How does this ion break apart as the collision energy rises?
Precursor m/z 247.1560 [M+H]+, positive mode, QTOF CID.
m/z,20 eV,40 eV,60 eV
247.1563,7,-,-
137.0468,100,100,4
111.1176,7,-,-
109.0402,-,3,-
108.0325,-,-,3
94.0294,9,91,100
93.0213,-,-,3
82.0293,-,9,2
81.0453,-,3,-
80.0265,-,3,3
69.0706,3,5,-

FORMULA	C13H18N4O
SMILES	c1coc(-c2nnn(CC3CCCCCC3)n2)c1
NAME	2-(cycloheptylmethyl)-5-(furan-2-yl)-2H-1,2,3,4-tetrazole
